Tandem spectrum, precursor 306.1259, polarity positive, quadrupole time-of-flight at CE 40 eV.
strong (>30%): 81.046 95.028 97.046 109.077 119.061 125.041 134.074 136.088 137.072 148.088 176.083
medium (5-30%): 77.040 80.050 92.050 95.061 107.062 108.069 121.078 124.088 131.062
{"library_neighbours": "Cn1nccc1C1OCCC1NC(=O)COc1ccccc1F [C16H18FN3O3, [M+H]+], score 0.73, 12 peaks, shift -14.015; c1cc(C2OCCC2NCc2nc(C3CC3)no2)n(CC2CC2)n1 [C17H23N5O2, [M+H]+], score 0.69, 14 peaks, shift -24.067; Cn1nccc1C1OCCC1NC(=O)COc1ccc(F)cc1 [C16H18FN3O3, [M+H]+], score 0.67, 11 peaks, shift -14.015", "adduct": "[M+H]+", "neutral_mass": "305.1176", "formula": "C15H16FN3O3", "fragments": "125.041 C7H6FO+, 97.046 C6H6F+, 95.028 C6H4F+", "groups": "amide, benzene ring, pyrazole, aryl fluoride", "smiles": "O=C(COc1ccccc1F)NC1CCOC1c1ccn[nH]1"}
